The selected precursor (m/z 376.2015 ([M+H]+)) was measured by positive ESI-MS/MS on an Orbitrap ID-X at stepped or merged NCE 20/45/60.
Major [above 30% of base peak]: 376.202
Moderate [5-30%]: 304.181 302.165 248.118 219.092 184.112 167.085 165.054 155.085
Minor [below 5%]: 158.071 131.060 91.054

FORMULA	C23H25N3O2
SMILES	CCOC(=O)c1nc(N2CCC(Cc3ccccc3)CC2)c2ccccc2n1
NAME	ethyl 4-(4-benzylpiperidin-1-yl)quinazoline-2-carboxylate
